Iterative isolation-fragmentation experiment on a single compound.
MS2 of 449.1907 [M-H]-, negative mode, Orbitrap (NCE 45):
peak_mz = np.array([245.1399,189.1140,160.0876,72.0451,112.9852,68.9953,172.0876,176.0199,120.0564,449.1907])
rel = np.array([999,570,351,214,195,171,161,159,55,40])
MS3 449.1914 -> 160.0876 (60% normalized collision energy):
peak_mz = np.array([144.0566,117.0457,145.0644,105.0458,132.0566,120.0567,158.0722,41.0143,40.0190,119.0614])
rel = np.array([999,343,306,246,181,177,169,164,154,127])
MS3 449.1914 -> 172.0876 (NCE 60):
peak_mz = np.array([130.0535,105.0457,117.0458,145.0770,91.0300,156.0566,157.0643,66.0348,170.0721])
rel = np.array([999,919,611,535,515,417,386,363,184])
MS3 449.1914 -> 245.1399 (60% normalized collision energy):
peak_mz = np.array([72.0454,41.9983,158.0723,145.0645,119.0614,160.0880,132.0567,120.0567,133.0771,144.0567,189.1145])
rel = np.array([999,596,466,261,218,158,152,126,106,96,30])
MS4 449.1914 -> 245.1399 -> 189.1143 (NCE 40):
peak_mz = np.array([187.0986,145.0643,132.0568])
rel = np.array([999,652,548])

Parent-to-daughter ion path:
C21H24F3N6O2- -(C12H14F3N3O2)-> C9H10N3-
C21H24F3N6O2- -(C11H14F3N3O2)-> C10H10N3-
C21H24F3N6O2- -(C8H7F3N2O)-> C13H17N4O- -(C3H4O)-> C10H13N4-
What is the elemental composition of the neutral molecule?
C21H25F3N6O2
Which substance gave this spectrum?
Leniolisib
Write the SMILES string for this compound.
CCC(=O)N1CCC(Nc2ncnc3c2CN(c2cnc(OC)c(C(F)(F)F)c2)CC3)C1
